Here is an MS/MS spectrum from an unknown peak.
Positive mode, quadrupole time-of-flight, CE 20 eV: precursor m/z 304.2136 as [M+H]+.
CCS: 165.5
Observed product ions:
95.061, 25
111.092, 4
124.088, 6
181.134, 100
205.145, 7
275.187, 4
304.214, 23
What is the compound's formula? C16H25N5O. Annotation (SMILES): Cc1nn(C)c(C)c1C1OCCC1CNCc1cnn(C)c1.
